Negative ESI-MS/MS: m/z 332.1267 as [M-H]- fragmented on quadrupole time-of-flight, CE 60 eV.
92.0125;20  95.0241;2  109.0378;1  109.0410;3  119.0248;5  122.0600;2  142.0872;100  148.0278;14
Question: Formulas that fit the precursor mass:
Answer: C8H24ClN7O3S (-3.0 ppm), C12H15F4N7 (+4.4 ppm), C16H19N3O5 (+4.5 ppm), C17H20FN3OS (+8.6 ppm); 53 CHNOPSFCl formulas within 10 ppm
Question: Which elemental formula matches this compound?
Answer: C16H19N3O5
Question: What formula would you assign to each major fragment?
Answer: 148.0278 C7H4N2O2-; 142.0872 C7H12NO2-; 119.0248 C6H3N2O-; 109.0410 C5H5N2O-
Question: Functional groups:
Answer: carboxylic acid; amide; piperidine; furan
Question: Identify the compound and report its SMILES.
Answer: CC1CC(C(=O)O)CN(C(=O)CCc2nc(-c3ccoc3)no2)C1
Question: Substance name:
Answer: 1-{3-[3-(furan-3-yl)-1,2,4-oxadiazol-5-yl]propanoyl}-5-methylpiperidine-3-carboxylic acid
